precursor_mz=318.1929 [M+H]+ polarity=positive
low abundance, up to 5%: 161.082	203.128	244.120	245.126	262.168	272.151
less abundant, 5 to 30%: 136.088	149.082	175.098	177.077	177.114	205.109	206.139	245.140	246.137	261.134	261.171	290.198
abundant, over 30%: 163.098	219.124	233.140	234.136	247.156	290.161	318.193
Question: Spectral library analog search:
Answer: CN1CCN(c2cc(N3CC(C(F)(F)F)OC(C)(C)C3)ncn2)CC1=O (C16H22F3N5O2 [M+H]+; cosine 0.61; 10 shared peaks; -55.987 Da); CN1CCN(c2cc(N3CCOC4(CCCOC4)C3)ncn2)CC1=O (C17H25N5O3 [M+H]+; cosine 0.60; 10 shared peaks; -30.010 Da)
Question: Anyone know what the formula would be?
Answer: C16H23N5O2
Question: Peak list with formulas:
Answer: 290.161 C14H20N5O2+; 247.156 C13H19N4O+; 234.136 C11H16N5O+
Question: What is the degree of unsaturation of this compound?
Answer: 8
Question: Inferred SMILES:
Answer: CN1CCN(c2cc(N3CCOC4(CCC4)C3)ncn2)CC1=O
Question: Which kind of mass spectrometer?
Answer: Bruker timsTOF Pro 2
Question: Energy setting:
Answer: 40 eV
Question: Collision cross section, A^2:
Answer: 182.3
